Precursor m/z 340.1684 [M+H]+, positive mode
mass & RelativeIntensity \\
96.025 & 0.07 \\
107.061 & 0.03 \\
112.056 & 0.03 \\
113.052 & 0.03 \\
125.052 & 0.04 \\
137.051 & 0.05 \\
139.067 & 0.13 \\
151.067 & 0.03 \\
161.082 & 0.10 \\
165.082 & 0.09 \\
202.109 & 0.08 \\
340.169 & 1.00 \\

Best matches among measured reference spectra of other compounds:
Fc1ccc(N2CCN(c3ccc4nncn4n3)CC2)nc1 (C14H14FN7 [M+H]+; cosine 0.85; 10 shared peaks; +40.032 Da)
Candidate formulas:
C17H18FN7 (+1.0 ppm), C10H26N7O2PS (+1.5 ppm), C14H22FN7S (-8.9 ppm); 43 CHNOPSFCl formulas within 10 ppm
Give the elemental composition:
C17H18FN7
Tentative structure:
Fc1cccnc1N1CCN(c2ccc3nnc(C4CC4)n3n2)CC1
MS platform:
Bruker timsTOF Pro 2
CE:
stepped 20/40/60 eV
Collision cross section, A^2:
184.1
